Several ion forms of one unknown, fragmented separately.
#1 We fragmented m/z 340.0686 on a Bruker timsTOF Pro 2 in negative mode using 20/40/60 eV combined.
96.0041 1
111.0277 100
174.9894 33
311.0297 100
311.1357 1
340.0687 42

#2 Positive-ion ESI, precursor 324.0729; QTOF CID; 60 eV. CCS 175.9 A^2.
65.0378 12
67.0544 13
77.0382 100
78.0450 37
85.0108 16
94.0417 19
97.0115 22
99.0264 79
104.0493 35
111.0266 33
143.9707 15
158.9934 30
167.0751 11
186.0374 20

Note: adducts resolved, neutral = 341.0759 from 340.0686 as [M-H]-, 341.0762 from 324.0729 as [M+H-H2O]+.
Deduce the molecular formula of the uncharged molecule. C15H19NO4S2. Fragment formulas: from the [M-H]- precursor, 311.0297 C13H13NO4S2-, 174.9894 C6H7O2S2-, 111.0277 C6H7S-. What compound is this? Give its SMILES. OCc1cc(NS(=O)(=O)c2ccc(CC)s2)ccc1OCC.
